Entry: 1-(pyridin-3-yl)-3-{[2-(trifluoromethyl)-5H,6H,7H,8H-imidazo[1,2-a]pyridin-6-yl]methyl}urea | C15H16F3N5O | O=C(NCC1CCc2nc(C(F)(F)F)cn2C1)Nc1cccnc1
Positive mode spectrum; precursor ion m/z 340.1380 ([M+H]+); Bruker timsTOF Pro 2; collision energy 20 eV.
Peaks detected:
<pre>
* 95.0607 -> 2.1
* 121.0401 -> 3.5
* 178.0976 -> 2.6
* 220.1067 -> 2.1
* 226.0792 -> 3.4
* 246.0866 -> 7.6
* 280.1202 -> 13.1
* 300.1262 -> 19.2
* 320.1323 -> 100.0
* 340.1385 -> 100.0
</pre>
